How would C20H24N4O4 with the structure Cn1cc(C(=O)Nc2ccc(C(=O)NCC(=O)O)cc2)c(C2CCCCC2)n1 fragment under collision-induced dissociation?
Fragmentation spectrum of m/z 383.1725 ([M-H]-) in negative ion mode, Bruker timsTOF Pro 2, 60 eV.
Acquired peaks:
[92.051] 999 C6H6N-, [116.050] 496 C8H6N-, [117.045] 78 C7H5N2-, [118.030] 195 C7H4NO-, [118.066] 79 C8H8N-, [119.061] 66 C7H7N2-, [120.045] 134 C7H6NO-, [132.045] 133 C8H6NO-, [134.097] 119, [144.045] 132 C9H6NO-, [145.041] 59 C8H5N2O-, [147.056] 246 C8H7N2O-, [149.072] 167 C8H9N2O-, [157.040] 179 C9H5N2O-, [161.108] 78, [163.125] 138 C10H15N2-, [173.034] 106, [252.152] 77 C16H18N3-, [266.130] 346 C16H16N3O-, [282.162] 117 C17H20N3O-
CCS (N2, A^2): 205.2
